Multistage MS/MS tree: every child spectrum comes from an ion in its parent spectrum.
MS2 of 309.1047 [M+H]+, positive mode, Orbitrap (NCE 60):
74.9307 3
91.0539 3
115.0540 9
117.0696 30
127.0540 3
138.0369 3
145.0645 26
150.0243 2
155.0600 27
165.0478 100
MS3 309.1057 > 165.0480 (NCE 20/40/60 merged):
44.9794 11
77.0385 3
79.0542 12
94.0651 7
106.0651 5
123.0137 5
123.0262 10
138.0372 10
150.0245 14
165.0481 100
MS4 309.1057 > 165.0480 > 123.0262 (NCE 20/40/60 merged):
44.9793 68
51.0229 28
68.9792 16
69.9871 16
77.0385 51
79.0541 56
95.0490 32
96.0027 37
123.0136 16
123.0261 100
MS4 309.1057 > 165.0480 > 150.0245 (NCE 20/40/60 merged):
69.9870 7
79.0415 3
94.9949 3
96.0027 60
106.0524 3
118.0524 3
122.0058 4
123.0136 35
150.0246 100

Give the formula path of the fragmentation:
C18H17N2OS+ -(C10H8O)-> C8H9N2S+ -(CH2N2)-> C7H7S+
C18H17N2OS+ -(C10H8O)-> C8H9N2S+ -(CH3)-> C7H6N2S+
1. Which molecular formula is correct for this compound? C18H16N2OS
2. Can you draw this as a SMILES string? Cc1ccc2nc(NC(=O)C3CC3c3ccccc3)sc2c1
